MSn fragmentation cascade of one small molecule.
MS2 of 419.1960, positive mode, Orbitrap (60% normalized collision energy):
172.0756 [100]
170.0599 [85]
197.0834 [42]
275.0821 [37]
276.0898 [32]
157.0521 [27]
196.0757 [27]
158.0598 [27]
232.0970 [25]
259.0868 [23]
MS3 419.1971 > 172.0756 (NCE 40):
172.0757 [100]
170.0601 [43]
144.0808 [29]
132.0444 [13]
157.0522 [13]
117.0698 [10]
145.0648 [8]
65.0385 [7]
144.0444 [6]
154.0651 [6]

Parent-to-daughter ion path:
C25H27N2O4+ -(C14H17NO3)-> C11H10NO+
ADDUCT	[M+H]+
FORMULA	C25H26N2O4
NAME	CY2
SMILES	CCN1C(=CC=Cc2oc3ccccc3[n+]2CCCCCC(=O)[O-])Oc2ccccc21
